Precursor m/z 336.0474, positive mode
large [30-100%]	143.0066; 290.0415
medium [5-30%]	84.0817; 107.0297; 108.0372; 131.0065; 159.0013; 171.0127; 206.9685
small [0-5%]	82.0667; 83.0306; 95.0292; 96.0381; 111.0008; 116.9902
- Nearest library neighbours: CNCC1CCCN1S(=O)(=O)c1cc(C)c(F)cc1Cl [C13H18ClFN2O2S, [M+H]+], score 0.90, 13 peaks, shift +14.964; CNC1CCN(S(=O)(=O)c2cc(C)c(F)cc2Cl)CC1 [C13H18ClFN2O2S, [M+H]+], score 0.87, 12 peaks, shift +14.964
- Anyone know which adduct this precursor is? [M+H]+
- Best-fit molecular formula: C13H15ClFNO4S
- Key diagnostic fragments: 84.0817 = tetrahydropyridinium (piperidine type)
- Give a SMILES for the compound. Cc1cc(S(=O)(=O)N2CCCCC2C(=O)O)c(Cl)cc1F
- Instrument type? Bruker timsTOF Pro 2
- Which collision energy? stepped 20/40/60 eV
- CCS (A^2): 175.7
